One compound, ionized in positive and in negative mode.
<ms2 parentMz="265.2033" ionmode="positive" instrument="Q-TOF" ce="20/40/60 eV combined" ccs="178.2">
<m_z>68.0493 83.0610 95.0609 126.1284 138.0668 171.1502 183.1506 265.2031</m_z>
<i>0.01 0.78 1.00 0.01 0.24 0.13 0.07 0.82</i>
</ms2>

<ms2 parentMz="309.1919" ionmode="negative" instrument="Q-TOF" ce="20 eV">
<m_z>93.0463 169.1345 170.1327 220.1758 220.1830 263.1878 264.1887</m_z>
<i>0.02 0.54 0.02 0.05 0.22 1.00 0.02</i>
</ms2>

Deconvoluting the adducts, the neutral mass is 264.1960 from 265.2033 as [M+H]+; 264.1937 from 309.1919 as [M+HCOO]-.
Q: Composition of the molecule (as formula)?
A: C14H24N4O
Q: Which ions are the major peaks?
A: from the [M+H]+ precursor, 183.1506 C10H19N2O+, 171.1502 C9H19N2O+, 138.0668 C6H8N3O+, 95.0609 C5H7N2+, 83.0610 C4H7N2+
Q: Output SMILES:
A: Cc1n[nH]cc1CNC(=O)NCC1CCC(C)CC1
